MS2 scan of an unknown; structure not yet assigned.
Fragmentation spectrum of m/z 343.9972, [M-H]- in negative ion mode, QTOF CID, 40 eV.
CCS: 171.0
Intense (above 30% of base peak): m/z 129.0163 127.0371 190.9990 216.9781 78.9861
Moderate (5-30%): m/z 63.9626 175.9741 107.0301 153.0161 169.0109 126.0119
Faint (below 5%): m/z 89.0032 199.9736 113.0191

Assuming [M-H]-, subtracting the adduct gives 343.9972 + 1.0073 = 345.0045 Da for the neutral.
Elemental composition C14H10ClF2NO3S (+2.0 ppm, RDBE 9), picked from 116 formulas within 10 ppm.
Explained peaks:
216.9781 C8H3F2O3S-, loss of C6H6ClN
190.9990 C7H5F2O2S-, loss of C7H4ClNO
126.0119 C6H5ClN-, loss of C8H4F2O3S
78.9861 CH3O2S-, loss of C13H6ClF2NO
63.9626 O2S-, loss of C14H9ClF2NO
Rough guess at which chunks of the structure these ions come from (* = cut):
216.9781 *C(=O)CS(=O)(=O)c1ccc(F)c(F)c1
190.9990 *CS(=O)(=O)c1ccc(F)c(F)c1
126.0119 *Nc1cccc(Cl)c1
78.9861 *CS(*)(=O)=O
Spectrum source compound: O=C(CS(=O)(=O)c1ccc(F)c(F)c1)Nc1cccc(Cl)c1, C14H10ClF2NO3S.
